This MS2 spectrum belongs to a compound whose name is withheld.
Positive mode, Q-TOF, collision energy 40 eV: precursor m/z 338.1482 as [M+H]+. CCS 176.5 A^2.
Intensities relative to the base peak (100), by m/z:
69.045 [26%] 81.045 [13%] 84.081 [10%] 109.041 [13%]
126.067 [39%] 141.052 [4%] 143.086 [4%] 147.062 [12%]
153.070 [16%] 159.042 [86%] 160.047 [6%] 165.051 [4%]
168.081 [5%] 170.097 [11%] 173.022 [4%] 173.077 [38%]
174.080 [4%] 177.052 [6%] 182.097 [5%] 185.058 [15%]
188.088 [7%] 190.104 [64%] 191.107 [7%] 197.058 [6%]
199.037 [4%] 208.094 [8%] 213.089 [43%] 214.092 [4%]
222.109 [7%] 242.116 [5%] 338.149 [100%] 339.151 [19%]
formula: C17H18F3N3O
smiles: O=C(Cn1ccnc1)NC1CCCC1c1ccccc1C(F)(F)F
